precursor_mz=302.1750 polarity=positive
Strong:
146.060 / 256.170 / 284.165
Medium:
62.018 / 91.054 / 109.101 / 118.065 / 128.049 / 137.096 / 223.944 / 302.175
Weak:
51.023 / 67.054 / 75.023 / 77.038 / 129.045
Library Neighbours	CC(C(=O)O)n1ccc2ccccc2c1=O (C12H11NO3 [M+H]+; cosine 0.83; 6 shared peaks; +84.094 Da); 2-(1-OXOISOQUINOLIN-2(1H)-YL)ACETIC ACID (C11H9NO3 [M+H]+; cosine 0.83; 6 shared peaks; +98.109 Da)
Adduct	[M+H]+
Formula	C18H23NO3
Precursor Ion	C18H24NO3+
Fragments	284.165 C18H22NO2+; 256.170 C17H22NO+; 146.060 C9H8NO+; 128.049 C9H6N+; 118.065 C8H8N+
Diagnostic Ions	91.054 = benzyl/tropylium, 77.038 = phenyl
Class	Organoheterocyclic compounds / Indoles and derivatives
Smiles	CC1(C(=O)O)CCC(C(=O)N2CCc3ccccc32)C1(C)C
Name	3-(2,3-dihydro-1H-indol-1-ylcarbonyl)-1,2,2-trimethylcyclopentanecarboxylic acid
Instrument	Orbitrap ID-X, MSn scans merged into one pseudo-MS2
Collision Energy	stepped or merged NCE 20/30/40/60
